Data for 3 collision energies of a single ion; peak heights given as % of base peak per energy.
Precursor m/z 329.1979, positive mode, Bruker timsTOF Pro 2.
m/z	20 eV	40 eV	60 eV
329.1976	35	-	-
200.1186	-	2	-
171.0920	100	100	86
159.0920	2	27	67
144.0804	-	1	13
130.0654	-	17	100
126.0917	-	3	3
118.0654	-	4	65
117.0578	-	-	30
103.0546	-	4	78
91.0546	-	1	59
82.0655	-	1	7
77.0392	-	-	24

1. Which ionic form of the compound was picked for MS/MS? [M+H]+
2. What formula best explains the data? C18H24N4O2
3. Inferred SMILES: Cc1ncc(CNCC2(C(N)=O)CCOCC2)n1-c1ccccc1
4. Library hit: 4-({[(2-methyl-1-phenyl-1H-imidazol-5-yl)methyl]amino}methyl)oxane-4-carboxamide
